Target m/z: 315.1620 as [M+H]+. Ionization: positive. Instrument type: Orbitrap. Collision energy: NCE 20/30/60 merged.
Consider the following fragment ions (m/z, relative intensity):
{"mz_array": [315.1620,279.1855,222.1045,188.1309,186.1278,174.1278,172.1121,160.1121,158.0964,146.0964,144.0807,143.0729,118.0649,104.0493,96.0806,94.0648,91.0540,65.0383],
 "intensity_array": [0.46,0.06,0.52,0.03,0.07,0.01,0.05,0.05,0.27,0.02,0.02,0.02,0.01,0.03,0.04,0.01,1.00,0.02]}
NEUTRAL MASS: 314.1550
PRECURSOR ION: C19H24ClN2+
FRAGMENTS: 279.1855 C19H23N2+, 222.1045 C13H17ClN+, 186.1278 C13H16N+, 158.0964 C11H12N+, 91.0540 C7H7+
NEUTRAL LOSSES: ClH (hydrogen chloride) to 279.1855
DIAGNOSTIC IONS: 91.0540 = benzyl/tropylium
FORMULA: C19H23ClN2
RDBE: 9
GROUPS: tertiary amine; aniline nitrogen; benzene ring; piperidine
SMILES: ClC1(CNc2ccccc2)CCN(Cc2ccccc2)CC1
